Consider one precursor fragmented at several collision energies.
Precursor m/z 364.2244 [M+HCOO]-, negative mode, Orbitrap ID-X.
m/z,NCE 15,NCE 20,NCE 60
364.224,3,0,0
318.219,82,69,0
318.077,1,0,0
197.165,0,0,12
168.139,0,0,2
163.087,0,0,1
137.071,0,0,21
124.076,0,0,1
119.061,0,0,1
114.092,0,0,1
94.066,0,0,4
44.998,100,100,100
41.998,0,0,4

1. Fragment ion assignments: 318.219 C18H28N3O2-
2. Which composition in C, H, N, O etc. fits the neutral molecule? C18H29N3O2
3. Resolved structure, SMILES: CCCCNC(=O)CC1CCN(C(=O)c2[nH]c(C)cc2C)CC1
